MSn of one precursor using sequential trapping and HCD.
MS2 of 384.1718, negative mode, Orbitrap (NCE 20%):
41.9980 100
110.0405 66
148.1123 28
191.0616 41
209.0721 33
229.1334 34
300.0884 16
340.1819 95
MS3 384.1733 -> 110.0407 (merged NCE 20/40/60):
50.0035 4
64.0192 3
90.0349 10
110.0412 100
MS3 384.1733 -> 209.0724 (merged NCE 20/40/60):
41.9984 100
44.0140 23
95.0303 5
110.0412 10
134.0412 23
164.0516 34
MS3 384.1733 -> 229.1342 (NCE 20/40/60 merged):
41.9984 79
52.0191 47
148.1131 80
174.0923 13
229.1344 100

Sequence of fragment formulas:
C21H23FN3O3- -(C15H18N2O3)-> C6H5FN-
C21H23FN3O3- -(C8H14FNO2)-> C13H9N2O-
C21H23FN3O3- -(C7H6FNO2)-> C14H17N2O-
Ionized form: [M-H]-
Which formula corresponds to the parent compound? C21H24FN3O3
Structure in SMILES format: CC(C)(C)c1ccc(NC(=O)NCC2CN(c3ccc(F)cc3)C(=O)O2)cc1
